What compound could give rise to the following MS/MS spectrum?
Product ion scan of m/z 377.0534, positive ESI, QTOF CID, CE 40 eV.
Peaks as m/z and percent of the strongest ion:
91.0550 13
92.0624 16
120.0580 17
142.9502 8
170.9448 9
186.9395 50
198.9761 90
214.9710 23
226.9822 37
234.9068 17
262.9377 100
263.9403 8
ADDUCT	[M+H]+
FORMULA	C14H21BrN2O3S
SMILES	CCOc1ccc(S(=O)(=O)N2CCC(N)CC2C)cc1Br
